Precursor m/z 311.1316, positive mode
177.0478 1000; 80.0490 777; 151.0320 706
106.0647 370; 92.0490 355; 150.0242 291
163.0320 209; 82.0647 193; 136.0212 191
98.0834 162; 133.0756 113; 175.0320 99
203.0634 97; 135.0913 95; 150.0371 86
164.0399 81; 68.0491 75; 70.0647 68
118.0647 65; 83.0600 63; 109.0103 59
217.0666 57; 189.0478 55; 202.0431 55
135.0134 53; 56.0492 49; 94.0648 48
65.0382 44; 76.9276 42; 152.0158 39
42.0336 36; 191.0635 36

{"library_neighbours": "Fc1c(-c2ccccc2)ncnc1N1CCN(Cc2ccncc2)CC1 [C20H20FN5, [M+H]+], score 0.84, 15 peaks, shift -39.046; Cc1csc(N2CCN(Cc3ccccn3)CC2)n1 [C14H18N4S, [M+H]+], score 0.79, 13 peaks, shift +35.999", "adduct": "[M+H]+", "neutral_mass": "310.1252", "formula": "C17H18N4S", "smiles": "c1(CN2CCN(c3nsc4ccccc34)CC2)ccncc1", "name": "3-{4-[(pyridin-4-yl)methyl]piperazin-1-yl}-1,2-benzothiazole", "instrument": "Orbitrap ID-X", "collision_energy": "NCE 60"}
